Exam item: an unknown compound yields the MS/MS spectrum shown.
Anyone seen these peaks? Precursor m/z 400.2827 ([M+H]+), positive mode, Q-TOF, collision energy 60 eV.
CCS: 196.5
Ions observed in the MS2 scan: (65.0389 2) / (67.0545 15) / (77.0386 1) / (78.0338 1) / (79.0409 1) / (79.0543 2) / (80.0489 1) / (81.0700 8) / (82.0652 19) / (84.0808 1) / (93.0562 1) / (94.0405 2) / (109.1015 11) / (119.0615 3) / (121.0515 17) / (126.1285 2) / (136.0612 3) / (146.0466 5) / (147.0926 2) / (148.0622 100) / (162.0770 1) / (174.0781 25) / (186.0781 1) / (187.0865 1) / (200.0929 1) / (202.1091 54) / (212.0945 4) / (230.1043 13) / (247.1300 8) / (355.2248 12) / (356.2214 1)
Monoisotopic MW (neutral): 399.2747
The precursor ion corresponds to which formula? C21H34N7O+
Assign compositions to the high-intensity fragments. 355.2248 C19H27N6O+, 230.1043 C11H12N5O+, 202.1091 C10H12N5+, 174.0781 C8H8N5+, 148.0622 C6H6N5+, 121.0515 C5H5N4+, 82.0652 C5H8N+, 67.0545 C5H7+
Annotate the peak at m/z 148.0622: C6H6N5+
Losses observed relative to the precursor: C2H7N (dimethylamine or ethylamine) to 355.2248
Formula: C21H33N7O
Note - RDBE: 9
Substructures: amide; tertiary amine; piperidine
What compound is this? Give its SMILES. CN(C)C1(CNC(=O)C2CCN(c3ccc4nncn4n3)CC2)CCCCCC1
